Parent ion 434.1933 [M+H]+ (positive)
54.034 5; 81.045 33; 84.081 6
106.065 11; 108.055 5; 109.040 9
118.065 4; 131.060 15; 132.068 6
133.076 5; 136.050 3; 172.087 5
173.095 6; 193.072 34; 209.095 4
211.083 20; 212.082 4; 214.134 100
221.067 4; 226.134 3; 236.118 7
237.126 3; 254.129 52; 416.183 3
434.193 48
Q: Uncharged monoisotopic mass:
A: 433.1862
Q: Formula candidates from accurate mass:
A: C13H33FN7O2PS2 (+0.3 ppm), C22H23N7O3 (-0.5 ppm), C17H34F2NO5PS (-0.7 ppm), C23H32NO3PS (+4.6 ppm); 72 CHNOPSFCl formulas within 5 ppm
Q: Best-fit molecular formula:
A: C22H23N7O3
Q: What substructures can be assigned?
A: amide; benzene ring; imidazole; pyrimidine
Q: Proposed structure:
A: Cn1c(=O)c2c(ncn2CC(=O)Nc2ccccc2-c2cn3c(n2)CCCC3)n(C)c1=O
Q: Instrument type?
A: Orbitrap ID-X, MSn scans merged into one pseudo-MS2
Q: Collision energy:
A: merged NCE 20/40/45/60
